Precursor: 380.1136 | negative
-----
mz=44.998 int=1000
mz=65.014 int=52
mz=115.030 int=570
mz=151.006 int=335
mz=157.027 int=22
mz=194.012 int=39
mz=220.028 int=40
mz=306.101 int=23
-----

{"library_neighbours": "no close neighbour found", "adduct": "[M+HCOO]-", "formula": "C15H18ClN5O2", "smiles": "O1CCC(NC(=O)c2ccc(-n3cnnn3)cc2Cl)CC1(C)C", "name": "2-chloro-N-(2,2-dimethyloxan-4-yl)-4-(1H-1,2,3,4-tetrazol-1-yl)benzamide", "instrument": "Orbitrap ID-X", "collision_energy": "NCE 60"}
